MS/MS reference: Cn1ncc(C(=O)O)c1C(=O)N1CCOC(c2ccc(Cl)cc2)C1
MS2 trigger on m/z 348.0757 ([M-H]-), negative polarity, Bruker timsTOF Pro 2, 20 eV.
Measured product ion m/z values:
big peaks (30-100%): [125.0359]
mid-size peaks (5-30%): [81.0469,153.0117,348.0772]
CCS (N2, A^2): 179.4
